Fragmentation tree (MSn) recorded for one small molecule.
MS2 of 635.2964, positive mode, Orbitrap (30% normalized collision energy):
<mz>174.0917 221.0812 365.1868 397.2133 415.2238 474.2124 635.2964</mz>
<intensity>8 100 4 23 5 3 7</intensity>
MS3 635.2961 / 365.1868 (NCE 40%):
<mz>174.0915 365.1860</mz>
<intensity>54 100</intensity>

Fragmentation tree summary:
C35H43N2O9+, minus C13H18O6 gives C22H25N2O3+
{"adduct": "[M+H]+", "formula": "C35H42N2O9", "class": "Alkaloids and derivatives / Yohimbine alkaloids", "name": "rescinnamine", "smiles": "COC(=O)C1C2CC3c4[nH]c5cc(OC)ccc5c4CCN3CC2CC(OC(=O)C=Cc2cc(OC)c(OC)c(OC)c2)C1OC", "main_family": "Apocynaceae"}
